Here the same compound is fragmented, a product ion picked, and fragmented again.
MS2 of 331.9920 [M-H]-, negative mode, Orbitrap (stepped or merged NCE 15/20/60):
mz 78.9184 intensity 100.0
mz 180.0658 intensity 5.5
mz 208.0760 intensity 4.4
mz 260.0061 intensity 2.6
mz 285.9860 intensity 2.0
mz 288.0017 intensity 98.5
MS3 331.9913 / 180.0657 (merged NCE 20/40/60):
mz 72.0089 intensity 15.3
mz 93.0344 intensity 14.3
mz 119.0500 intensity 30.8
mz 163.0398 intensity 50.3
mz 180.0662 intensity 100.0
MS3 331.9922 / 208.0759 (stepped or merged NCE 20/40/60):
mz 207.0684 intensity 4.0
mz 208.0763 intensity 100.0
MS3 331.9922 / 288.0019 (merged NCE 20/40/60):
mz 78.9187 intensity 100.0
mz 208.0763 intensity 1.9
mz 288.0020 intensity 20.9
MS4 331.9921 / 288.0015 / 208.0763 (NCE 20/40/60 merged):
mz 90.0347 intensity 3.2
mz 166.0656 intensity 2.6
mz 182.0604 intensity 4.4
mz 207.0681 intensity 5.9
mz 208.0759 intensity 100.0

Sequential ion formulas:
C15H11BrNO3-, minus C6HBr gives C9H10NO3-
C15H11BrNO3-, minus CHBrO2 gives C14H10NO-
C15H11BrNO3-, minus CO2 gives C14H11BrNO-, minus BrH gives C14H10NO-
FORMULA: C15H12BrNO3
CLASS: Benzenoids > Benzene and substituted derivatives > Benzophenones
SMILES: Nc1c(CC(=O)O)cccc1C(=O)c1ccc(Br)cc1
NAME: Bromfenac
